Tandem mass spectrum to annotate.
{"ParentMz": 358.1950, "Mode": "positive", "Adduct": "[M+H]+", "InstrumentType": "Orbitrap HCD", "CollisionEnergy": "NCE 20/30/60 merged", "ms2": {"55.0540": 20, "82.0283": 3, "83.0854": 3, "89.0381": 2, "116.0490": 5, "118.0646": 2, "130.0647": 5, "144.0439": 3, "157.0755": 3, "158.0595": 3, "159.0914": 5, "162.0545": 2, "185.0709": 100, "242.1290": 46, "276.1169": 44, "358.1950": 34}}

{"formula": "C20H27N3OS", "smiles": "c1c(C)nn(-c2ccccc2)c1C(=O)NCCCSC1CCCCC1", "name": "N-[3-(CYCLOHEXYLSULFANYL)PROPYL]-3-METHYL-1-PHENYL-1H-PYRAZOLE-5-CARBOXAMIDE"}
